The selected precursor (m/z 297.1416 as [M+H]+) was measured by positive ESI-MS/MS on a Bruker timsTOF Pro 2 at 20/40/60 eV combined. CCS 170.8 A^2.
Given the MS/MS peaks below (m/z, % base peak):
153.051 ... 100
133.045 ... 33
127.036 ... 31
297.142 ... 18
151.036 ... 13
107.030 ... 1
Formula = C15H18F2N2O2
Smiles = C(N)(=O)C1(O)CCCN(CC=Cc2ccc(F)cc2F)C1
